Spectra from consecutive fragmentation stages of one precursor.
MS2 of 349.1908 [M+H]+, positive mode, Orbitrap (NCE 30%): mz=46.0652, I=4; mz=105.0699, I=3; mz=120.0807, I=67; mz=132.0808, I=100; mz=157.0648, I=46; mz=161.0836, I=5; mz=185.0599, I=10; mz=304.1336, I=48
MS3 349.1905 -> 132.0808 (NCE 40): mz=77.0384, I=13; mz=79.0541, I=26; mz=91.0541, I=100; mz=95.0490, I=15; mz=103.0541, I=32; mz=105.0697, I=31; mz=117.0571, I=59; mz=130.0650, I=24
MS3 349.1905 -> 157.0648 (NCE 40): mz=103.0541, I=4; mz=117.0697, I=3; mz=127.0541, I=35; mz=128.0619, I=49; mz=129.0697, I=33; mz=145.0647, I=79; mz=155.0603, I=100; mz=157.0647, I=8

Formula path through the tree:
C22H25N2O2+ -(C13H15NO2)-> C9H10N+
C22H25N2O2+ -(C11H16N2O)-> C11H9O+
Q: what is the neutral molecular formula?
C22H24N2O2
Any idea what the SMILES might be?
CN(C)C(CNC(=O)COc1ccc2ccccc2c1)c1ccccc1
